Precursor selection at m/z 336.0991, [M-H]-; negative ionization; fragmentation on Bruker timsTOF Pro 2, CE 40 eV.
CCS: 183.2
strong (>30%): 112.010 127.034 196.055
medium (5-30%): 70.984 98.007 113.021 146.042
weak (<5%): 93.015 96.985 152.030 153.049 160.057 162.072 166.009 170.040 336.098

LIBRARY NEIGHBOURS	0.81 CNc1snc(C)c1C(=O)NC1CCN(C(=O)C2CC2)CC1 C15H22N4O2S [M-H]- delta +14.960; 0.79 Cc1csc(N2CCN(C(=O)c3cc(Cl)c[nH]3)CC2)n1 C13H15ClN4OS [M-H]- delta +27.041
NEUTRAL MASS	337.1060
FORMULA	C16H17F2N3OS
GROUPS	amide, benzene ring, aryl fluoride
SMILES	CNc1snc(C)c1C(=O)NC1CC(c2ccc(F)cc2F)C1
